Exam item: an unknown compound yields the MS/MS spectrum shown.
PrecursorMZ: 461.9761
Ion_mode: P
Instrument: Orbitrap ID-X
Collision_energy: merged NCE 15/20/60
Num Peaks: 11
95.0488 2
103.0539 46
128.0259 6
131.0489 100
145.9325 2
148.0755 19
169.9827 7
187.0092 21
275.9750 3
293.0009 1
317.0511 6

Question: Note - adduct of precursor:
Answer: [M+H]+
Question: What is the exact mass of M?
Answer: 460.9690
Question: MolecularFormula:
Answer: C18H15Cl4N3OS
Question: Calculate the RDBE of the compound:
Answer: 11
Question: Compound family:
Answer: Cinnamic acid amides
Question: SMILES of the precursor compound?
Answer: O=C(C=Cc1ccccc1)NC(NC(=S)Nc1ccc(Cl)cc1)C(Cl)(Cl)Cl
